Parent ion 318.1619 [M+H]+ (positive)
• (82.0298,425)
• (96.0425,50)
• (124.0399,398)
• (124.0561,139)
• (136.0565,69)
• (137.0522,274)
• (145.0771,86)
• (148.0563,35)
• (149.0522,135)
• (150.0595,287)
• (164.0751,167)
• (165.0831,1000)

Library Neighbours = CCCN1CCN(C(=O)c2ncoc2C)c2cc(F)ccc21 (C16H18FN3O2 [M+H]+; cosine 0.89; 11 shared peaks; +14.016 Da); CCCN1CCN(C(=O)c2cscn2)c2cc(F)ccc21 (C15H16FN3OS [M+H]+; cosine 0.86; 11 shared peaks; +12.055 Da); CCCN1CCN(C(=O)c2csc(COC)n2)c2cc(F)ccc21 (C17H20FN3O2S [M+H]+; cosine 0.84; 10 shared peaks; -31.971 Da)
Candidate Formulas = C17H20FN3O2 (+2.1 ppm), C16H25ClFNO2 (-3.7 ppm), C12H23N5O3S (+7.8 ppm), C12H18F3N7 (-9.3 ppm), C15H19F4N3 (+9.8 ppm); 29 CHNOPSFCl formulas within 10 ppm
Formula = C17H20FN3O2
Fragments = 165.0831 C9H10FN2+; 150.0595 C8H7FN2+; 124.0399 C6H6NO2+
Smiles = CCCN1CCN(C(=O)c2nc(C)oc2C)c2cc(F)ccc21
Instrument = Bruker timsTOF Pro 2
Collision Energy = 60 eV
Ccs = 171.7
